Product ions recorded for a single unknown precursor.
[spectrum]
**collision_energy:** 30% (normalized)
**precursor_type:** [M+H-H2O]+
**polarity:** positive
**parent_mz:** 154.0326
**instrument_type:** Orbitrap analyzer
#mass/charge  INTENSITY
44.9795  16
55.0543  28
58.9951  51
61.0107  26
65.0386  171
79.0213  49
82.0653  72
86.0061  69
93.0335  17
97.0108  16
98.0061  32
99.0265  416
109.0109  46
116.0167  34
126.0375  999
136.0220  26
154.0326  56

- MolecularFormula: C7H9NO2S
- Output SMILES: n1csc(C(C)C)c1C(=O)O
